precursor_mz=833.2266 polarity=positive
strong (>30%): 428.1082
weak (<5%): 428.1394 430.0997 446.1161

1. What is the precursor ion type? [2M+Na]+
2. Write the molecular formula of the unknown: C19H23N3O3S2
3. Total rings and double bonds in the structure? 10
4. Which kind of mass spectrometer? Bruker timsTOF Pro 2
5. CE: 60 eV
6. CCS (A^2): 276.7
